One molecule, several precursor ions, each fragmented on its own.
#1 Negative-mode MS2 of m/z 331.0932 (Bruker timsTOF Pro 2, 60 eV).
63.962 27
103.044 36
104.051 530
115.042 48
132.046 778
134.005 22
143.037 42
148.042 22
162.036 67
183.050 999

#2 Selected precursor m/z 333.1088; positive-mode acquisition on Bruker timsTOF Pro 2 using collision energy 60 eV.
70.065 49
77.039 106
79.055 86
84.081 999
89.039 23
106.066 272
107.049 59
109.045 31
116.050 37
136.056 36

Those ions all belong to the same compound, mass 332.1005 from 331.0932 as [M-H]-; 332.1015 from 333.1088 as [M+H]+.
Formula: C14H18F2N2O3S
Fragments: from the [M-H]- precursor, 162.036 C9H5FNO-, 143.037 C9H5NO-, 132.046 C8H6NO-, 115.042 C8H5N-, 104.051 C7H6N-
Smiles: Cc1ccc(NC(=O)C(F)F)cc1S(=O)(=O)N1CCCCC1
